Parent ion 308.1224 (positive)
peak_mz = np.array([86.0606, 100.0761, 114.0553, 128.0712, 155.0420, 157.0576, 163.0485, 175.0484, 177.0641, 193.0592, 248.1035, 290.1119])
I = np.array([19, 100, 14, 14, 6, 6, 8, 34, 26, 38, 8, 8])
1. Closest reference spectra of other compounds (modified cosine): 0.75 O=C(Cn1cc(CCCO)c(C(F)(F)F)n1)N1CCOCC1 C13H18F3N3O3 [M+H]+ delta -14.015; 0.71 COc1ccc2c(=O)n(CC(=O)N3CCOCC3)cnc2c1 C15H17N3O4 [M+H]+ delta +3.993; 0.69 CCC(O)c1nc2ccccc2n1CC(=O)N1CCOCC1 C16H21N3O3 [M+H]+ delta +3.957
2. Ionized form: [M+H]+
3. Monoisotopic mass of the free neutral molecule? 307.1144
4. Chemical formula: C12H16F3N3O3
5. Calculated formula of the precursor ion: C12H17F3N3O3+
6. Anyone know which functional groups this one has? amide; alcohol; morpholine; pyrazole; trifluoromethyl
7. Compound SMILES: N1(C(=O)Cn2cc(CCO)c(C(F)(F)F)n2)CCOCC1
8. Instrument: Bruker timsTOF Pro 2
9. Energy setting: 40 eV
10. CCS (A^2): 166.0
